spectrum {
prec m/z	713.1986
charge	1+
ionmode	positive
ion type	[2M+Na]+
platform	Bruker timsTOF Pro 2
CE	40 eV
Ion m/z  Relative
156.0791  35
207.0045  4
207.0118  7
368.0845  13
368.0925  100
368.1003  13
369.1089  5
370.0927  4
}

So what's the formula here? C18H19NO4S. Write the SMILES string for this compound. CN(C(=O)c1cc2c(s1)CCOC2)C(Cc1ccccc1)C(=O)O.
